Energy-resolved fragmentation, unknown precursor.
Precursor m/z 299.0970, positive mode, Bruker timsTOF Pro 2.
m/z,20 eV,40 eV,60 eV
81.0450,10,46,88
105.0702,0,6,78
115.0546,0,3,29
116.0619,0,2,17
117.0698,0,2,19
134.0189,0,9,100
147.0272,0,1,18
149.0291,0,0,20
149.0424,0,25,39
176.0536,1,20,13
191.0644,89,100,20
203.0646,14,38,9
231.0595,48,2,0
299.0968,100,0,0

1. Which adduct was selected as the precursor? [M+H]+
2. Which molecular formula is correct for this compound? C15H14N4OS
3. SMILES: Cc1ccc(-c2csc(NC(=O)Cn3cccn3)n2)cc1
